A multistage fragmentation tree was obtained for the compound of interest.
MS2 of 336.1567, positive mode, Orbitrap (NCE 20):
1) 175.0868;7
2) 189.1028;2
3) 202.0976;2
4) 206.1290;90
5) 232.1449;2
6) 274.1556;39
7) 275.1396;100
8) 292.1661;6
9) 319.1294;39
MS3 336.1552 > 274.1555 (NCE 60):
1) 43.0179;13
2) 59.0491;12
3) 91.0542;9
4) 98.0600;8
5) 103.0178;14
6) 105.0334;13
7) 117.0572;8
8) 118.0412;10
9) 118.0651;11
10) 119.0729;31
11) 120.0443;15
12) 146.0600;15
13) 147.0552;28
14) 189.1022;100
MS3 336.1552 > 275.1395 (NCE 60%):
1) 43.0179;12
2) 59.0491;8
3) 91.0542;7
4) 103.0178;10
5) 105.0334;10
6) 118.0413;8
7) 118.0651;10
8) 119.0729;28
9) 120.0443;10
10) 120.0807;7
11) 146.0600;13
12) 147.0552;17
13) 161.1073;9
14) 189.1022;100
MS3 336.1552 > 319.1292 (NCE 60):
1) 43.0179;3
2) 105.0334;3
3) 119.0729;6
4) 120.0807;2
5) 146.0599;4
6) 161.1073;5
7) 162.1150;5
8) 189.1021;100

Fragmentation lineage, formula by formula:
C16H22N3O5+ -(CH2O3)-> C15H20N3O2+
C16H22N3O5+ -(CH3NO2)-> C15H19N2O3+
C16H22N3O5+ -(H3N)-> C16H19N2O5+
{"adduct": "[M+H]+", "formula": "C16H21N3O5", "smiles": "COC(C)(C(=O)O)C(=O)N1CCN(c2ccc(C(N)=O)cc2)CC1"}
